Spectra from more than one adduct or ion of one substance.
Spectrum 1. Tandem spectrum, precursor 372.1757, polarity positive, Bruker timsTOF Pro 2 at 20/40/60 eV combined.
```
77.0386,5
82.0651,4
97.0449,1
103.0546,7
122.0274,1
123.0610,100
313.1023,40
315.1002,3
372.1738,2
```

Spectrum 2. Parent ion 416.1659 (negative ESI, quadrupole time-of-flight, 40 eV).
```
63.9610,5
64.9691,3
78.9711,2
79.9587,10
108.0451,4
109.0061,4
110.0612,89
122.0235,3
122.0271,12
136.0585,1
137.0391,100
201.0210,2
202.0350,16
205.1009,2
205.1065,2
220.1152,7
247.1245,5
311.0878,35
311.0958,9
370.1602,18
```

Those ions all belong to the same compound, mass 371.1684 from 372.1757 as [M+H]+; 371.1677 from 416.1659 as [M+HCOO]-.
Best-fit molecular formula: C17H26FN3O3S
Annotate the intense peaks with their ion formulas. from the [M+H]+ precursor, 313.1023 C14H18FN2O3S+; 123.0610 C8H8F+; 103.0546 C8H7+; 82.0651 C5H8N+; 77.0386 C6H5+
Name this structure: 1-[ethyl(methyl)sulfamoyl]-N-[(3-fluoro-4-methylphenyl)methyl]piperidine-4-carboxamide
Structure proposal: CCN(C)S(=O)(=O)N1CCC(C(=O)NCc2ccc(C)c(F)c2)CC1
